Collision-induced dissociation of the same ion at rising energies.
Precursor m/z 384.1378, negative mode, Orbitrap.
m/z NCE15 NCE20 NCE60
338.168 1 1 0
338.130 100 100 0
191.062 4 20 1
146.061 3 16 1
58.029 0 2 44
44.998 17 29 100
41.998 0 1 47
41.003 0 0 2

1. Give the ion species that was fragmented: [M+HCOO]-
2. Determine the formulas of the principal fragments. 338.130 C19H17FN3O2-, 146.061 C9H8NO-, 58.029 C2H4NO-, 41.998 CNO-
3. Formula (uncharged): C19H18FN3O2
4. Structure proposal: Cn1cc(C(=O)NC(CC(N)=O)c2ccccc2)c2cc(F)ccc21
